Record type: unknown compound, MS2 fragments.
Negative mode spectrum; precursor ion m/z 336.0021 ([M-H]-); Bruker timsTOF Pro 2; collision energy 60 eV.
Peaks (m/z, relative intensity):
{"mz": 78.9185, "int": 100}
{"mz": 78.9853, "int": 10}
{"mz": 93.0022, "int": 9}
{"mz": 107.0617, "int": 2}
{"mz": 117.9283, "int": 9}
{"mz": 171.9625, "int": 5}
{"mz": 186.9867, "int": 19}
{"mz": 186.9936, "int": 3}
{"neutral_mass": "337.0096", "precursor_ion": "C10H15BrN3O3S-", "formula": "C10H16BrN3O3S", "groups": "amide; pyrazole; aryl bromide", "smiles": "CC(C)c1n[nH]c(C(=O)NCCS(C)(=O)=O)c1Br"}
